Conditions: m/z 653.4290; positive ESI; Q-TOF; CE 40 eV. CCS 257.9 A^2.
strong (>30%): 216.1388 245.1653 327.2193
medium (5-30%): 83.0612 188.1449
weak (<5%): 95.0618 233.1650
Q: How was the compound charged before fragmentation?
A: [2M+H]+
Q: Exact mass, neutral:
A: 326.2107
Q: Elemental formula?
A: C19H26N4O
Q: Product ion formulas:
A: 327.2193 C19H27N4O+, 245.1653 C15H21N2O+, 216.1388 C14H18NO+, 188.1449 C13H18N+, 83.0612 C4H7N2+
Q: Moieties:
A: urea, benzene ring, piperidine, pyrazole
Q: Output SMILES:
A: Cc1n[nH]cc1CNC(=O)N1CCC(C)(C)C(c2ccccc2)C1
